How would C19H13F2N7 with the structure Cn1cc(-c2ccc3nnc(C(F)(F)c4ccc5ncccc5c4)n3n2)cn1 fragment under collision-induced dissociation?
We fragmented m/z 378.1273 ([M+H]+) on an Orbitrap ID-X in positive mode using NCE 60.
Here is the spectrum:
179.054 (999) 205.057 (160) 159.067 (134) 223.067 (124)
145.063 (111) 191.055 (110) 119.060 (106) 178.047 (88)
129.057 (88) 237.070 (52) 242.072 (44) 185.051 (41)
378.128 (39) 252.093 (38) 172.056 (37) 211.067 (34)
